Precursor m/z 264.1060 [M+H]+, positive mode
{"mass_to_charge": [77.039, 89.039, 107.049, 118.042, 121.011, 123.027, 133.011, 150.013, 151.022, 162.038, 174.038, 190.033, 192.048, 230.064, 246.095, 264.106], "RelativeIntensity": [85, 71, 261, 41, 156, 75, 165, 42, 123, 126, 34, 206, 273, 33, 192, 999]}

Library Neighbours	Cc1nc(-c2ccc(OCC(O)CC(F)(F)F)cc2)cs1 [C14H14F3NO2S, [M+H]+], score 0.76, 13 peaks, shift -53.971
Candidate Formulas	C14H17NO2S (+2.8 ppm), C11H16ClF2N3 (-5.2 ppm), C10H17NO7 (-6.8 ppm); 15 CHNOPSFCl formulas within 10 ppm
Formula	C14H17NO2S
Diagnostic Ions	77.039 = phenyl
Groups	alcohol, benzene ring, thiazole
Smiles	Cc1nc(-c2ccc(OCC(C)(C)O)cc2)cs1
Instrument	Bruker timsTOF Pro 2
Collision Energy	stepped 20/40/60 eV
Ccs	168.4
